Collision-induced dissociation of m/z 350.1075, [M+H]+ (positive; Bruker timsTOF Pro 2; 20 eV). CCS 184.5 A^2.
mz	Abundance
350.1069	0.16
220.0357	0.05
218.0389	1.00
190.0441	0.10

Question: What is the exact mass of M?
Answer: 349.0997
Question: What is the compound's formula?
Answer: C18H15N5OS
Question: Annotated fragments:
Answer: 190.0441 C9H8N3S+
Question: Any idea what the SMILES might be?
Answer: Cc1ccc(-c2noc(CSc3nncn3-c3ccccc3)n2)cc1
